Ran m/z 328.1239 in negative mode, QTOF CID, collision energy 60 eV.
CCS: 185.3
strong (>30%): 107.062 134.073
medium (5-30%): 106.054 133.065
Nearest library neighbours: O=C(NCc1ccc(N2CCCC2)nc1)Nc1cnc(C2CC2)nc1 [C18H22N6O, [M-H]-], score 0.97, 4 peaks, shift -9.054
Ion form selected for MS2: [M-H]-
Formula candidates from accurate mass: C16H19N5OS (+0.4 ppm), C17H20N3O2P (+5.7 ppm), C12H21F2NO7 (+7.8 ppm), C12H25ClFN3O2S (-8.6 ppm); 43 CHNOPSFCl formulas within 10 ppm
Elemental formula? C16H19N5OS
PRECURSOR_FORMULA: C16H18N5OS-
Substructure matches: urea, thiazole, pyrimidine
Putative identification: 1-(2-cyclopropylpyrimidin-5-yl)-3-[1-(1,3-thiazol-2-yl)cyclopentyl]urea
Structural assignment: O=C(Nc1cnc(C2CC2)nc1)NC1(c2nccs2)CCCC1
